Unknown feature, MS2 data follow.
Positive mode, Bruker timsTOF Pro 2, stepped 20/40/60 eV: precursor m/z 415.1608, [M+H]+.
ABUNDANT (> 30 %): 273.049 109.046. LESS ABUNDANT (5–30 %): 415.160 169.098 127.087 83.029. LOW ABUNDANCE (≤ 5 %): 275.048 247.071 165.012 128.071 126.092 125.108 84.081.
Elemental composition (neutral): C21H23FN4O2S
Elucidated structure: CC(=O)NC1CCCN(C(=O)c2cc3c(C)nn(Cc4ccc(F)cc4)c3s2)C1
Name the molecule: N-(1-{1-[(4-fluorophenyl)methyl]-3-methyl-1H-thieno[2,3-c]pyrazole-5-carbonyl}piperidin-3-yl)acetamide
